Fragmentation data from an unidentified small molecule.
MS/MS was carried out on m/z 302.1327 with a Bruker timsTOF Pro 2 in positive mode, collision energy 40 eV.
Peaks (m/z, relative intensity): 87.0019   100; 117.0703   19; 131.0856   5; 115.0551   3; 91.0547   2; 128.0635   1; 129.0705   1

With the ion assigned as [M+H]+, the free molecule has mass 302.1327 - 1.0073 = 301.1254.
Taking C16H19N3OS from the 33 candidates at 10 ppm (+1.8 ppm error, RDBE 9).
Main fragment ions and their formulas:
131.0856 C10H11+, loss of C6H9N3OS
117.0703 C9H9+, loss of C7H11N3OS
87.0019 C2H3N2S+, loss of C14H17NO
So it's c1(C(=O)NCC2CC(C(C)C)c3ccccc32)cnns1, which fits C16H19N3OS.
